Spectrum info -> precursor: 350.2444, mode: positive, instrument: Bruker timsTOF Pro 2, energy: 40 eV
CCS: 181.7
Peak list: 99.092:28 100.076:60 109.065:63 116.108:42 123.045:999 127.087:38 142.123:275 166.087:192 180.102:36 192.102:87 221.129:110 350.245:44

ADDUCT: [M+H]+
FORMULA: C19H31N3O3
NAME: 2-{[4-(3,5-dimethylfuran-2-carbonyl)piperazin-1-yl]methyl}-4-(propan-2-yl)morpholine
SMILES: C(C1CN(C(C)C)CCO1)N1CCN(C(=O)c2oc(C)cc2C)CC1
